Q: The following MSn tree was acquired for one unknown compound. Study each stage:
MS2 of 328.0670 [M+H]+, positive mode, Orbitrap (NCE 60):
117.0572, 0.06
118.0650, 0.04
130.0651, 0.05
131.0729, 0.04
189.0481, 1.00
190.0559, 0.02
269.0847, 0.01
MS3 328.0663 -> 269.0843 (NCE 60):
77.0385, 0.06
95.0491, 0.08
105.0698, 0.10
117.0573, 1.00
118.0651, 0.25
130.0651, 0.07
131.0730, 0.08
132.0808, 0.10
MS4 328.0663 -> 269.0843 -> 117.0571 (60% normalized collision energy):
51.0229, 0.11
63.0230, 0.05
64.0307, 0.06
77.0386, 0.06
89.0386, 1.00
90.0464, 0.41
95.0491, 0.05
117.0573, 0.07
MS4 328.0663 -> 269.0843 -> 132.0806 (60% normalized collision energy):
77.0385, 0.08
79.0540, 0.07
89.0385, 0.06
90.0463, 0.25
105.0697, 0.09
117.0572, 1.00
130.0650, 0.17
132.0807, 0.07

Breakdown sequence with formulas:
C17H15ClN3S+ -(CHNS)-> C16H14ClN2+
Formula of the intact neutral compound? C17H14ClN3S
Compound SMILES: Cc1csc(=NN=Cc2ccccc2Cl)n1-c1ccccc1
